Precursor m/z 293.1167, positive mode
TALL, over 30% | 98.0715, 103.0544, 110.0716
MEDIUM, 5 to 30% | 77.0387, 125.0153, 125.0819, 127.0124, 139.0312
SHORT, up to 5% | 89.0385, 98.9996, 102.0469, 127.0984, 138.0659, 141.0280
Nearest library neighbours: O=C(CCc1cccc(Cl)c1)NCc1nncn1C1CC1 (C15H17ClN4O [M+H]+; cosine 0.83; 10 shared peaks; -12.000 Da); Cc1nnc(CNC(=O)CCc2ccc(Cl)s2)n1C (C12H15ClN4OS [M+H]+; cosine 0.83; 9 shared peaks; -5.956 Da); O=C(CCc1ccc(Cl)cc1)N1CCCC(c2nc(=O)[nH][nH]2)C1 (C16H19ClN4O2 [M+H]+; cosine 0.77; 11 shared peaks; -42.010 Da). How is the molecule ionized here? [M+H]+. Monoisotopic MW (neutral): 292.1091. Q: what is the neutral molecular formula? C14H17ClN4O. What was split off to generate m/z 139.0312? C6H10N4O. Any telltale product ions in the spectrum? 125.0153 = chlorobenzyl, 77.0387 = phenyl. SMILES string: Cc1nnc(CNC(=O)CCc2cccc(Cl)c2)n1C. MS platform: Bruker timsTOF Pro 2. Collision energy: 60 eV. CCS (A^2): 159.6.
